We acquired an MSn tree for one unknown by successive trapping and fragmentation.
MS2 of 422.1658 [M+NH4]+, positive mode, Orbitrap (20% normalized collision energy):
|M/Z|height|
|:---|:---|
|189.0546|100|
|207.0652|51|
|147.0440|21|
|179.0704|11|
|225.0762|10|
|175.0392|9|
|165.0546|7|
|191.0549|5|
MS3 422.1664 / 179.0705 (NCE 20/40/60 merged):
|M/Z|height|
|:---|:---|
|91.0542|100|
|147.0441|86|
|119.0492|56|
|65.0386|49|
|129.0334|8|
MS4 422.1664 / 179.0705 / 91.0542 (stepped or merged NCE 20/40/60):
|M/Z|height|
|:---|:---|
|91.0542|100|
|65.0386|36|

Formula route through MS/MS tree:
C17H28NO11+, minus C7H17NO8 gives C10H11O3+, minus C3H4O3 gives C7H7+
Question: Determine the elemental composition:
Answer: C17H24O11
Question: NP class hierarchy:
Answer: Terpenoids / Monoterpenoids / Iridoids monoterpenoids
Question: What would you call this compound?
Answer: Theviridoside
Question: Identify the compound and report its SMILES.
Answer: OC1C(OC2OC=C(C(=O)OC)C3(O)CC=C(CO)C23)OC(CO)C(O)C1O
Question: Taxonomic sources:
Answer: Thevetia peruviana, Recordia reitzii and 3 more
